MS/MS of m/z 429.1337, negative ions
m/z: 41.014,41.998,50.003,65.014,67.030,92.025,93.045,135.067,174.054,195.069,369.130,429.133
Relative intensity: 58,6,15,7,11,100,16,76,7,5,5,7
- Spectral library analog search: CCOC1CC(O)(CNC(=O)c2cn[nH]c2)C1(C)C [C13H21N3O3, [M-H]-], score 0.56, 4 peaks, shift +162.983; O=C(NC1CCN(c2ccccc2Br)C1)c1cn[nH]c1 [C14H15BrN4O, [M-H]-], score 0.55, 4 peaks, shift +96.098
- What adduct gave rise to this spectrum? [M-H]-
- Which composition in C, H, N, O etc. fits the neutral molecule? C19H22N6O4S
- Assign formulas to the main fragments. 369.130 C17H17N6O4-, 41.998 CNO-
- Which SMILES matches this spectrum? COc1ccc(NC(=O)Cn2nc3nc(N4CCSCC4)ccn3c2=O)cc1OC
- Which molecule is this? N-(3,4-DIMETHOXYPHENYL)-2-[3-OXO-7-(THIOMORPHOLIN-4-YL)-2H,3H-[1,2,4]TRIAZOLO[4,3-A]PYRIMIDIN-2-YL]ACETAMIDE
- Instrument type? Orbitrap ID-X, MSn scans merged into one pseudo-MS2
- Which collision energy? stepped or merged NCE 20/30/40/60
